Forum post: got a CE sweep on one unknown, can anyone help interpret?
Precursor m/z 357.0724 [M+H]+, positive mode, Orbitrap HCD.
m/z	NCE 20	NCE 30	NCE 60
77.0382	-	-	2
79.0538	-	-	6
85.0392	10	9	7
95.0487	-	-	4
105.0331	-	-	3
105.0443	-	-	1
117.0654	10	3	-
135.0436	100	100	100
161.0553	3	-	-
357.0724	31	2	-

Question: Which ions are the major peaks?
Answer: 135.0436 C8H7O2+
Question: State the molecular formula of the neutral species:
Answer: C18H16N2O2S2
Question: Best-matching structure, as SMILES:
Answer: c1nc(SCc2ccc3c(c2)OCO3)c2c3c(sc2n1)CCCC3
